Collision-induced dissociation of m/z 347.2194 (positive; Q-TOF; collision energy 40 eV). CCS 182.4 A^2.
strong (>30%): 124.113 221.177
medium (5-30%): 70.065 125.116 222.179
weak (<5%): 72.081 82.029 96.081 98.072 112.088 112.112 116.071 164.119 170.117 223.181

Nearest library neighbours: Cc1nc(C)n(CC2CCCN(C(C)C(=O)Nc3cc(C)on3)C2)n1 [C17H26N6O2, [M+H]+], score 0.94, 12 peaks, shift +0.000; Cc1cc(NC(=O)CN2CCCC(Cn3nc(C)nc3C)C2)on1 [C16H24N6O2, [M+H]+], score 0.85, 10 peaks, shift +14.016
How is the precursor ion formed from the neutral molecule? [M+H]+
Possible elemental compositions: C17H26N6O2 (+1.2 ppm), C16H31ClN4O2 (-4.1 ppm), C12H24F2N10 (-9.3 ppm), C18H31FO5 (-9.9 ppm); 27 CHNOPSFCl formulas within 10 ppm
From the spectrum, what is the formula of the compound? C17H26N6O2
SMILES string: Cc1cc(NC(=O)C(C)N2CCCC(Cn3nc(C)nc3C)C2)on1
Identified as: 2-{3-[(3,5-dimethyl-1H-1,2,4-triazol-1-yl)methyl]piperidin-1-yl}-N-(3-methyl-1,2-oxazol-5-yl)propanamide
